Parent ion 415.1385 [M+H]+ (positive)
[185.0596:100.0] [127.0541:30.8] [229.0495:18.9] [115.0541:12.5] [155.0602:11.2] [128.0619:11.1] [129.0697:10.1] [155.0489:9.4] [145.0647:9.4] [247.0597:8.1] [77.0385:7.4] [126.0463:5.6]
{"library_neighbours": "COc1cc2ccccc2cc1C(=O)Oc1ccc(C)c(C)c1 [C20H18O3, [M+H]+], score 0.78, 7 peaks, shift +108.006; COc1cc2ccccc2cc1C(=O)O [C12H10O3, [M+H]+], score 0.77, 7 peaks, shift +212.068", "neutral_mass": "414.1315", "formula": "C22H22O8", "class": "Lignan lactones / Podophyllotoxins", "name": "(-)-epipodophyllotoxin", "smiles": "COc1cc(C2c3cc4c(cc3C(O)C3COC(=O)C23)OCO4)cc(OC)c1OC", "main_family": "Berberidaceae", "instrument": "Orbitrap ID-X, MSn scans merged into one pseudo-MS2", "collision_energy": "merged NCE 15/20/40/60"}
